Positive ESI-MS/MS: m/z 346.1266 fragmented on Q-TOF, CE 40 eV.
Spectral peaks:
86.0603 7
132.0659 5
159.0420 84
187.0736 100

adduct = [M+H]+
formula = C16H18F3NO4
name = 4-{2-methyl-2-[3-(trifluoromethyl)phenyl]propanoyl}morpholine-2-carboxylic acid
smiles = CC(C)(C(=O)N1CCOC(C(=O)O)C1)c1cccc(C(F)(F)F)c1
